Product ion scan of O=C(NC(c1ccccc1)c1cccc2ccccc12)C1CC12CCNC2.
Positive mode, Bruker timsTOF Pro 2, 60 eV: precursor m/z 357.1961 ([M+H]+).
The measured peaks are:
m/z: 202.078 215.086 216.093 217.101 201.070
I(rel): 100 46 30 20 2
ion: - [C17H11+] [C17H12+] [C17H13+] -
CCS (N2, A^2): 192.6
